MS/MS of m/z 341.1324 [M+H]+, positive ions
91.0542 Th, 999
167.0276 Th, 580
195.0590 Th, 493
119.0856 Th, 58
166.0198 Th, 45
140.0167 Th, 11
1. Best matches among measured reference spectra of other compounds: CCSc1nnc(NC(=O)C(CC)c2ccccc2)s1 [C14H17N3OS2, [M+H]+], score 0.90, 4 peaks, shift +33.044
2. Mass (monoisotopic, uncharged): 340.1245
3. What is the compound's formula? C19H20N2O2S
4. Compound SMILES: CCOc1ccc2nc(NC(=O)C(CC)c3ccccc3)sc2c1
5. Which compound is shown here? N-(6-Ethoxy-benzothiazol-2-yl)-2-phenyl-butyramide
6. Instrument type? Orbitrap ID-X
7. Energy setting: NCE 60
